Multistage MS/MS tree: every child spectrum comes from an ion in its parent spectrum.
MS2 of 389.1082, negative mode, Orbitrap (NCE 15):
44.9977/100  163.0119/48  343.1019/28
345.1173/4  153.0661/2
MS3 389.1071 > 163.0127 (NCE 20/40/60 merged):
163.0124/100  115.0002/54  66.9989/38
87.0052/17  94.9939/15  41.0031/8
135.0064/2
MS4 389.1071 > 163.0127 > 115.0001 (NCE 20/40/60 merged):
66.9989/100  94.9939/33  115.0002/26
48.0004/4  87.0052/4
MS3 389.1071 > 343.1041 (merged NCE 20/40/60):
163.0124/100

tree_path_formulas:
C15H16F3N4O5- -(C10H14N2O4)-> C5H2F3N2O- -(FHN2)-> C5HF2O-
C15H16F3N4O5- -(CH2O2)-> C14H14F3N4O3-
Question: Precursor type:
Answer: [M+HCOO]-
Question: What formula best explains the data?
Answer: C14H15F3N4O3
Question: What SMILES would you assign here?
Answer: Cc1noc(C)c1CC(=O)NCCn1nc(C(F)(F)F)ccc1=O
